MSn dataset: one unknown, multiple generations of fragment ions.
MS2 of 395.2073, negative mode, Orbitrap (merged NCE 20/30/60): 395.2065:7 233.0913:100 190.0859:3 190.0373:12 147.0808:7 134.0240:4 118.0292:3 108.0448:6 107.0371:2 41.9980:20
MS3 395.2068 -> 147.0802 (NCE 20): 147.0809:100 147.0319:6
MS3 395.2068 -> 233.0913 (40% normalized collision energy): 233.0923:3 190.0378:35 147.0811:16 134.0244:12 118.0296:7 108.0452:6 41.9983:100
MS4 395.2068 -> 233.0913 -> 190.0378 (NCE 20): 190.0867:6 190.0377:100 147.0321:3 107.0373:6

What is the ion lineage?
C22H27N4O3- -(C14H18NO3)-> C8H9N3-
C22H27N4O3- -(C10H14N2)-> C12H13N2O3- -(C3H7)-> C9H6N2O3-
Note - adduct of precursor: [M-H]-. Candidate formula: C22H28N4O3. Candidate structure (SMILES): CC(C)C(NC(=O)N1CCN(c2ccccc2)CC1)C(=O)Nc1ccc(O)cc1.
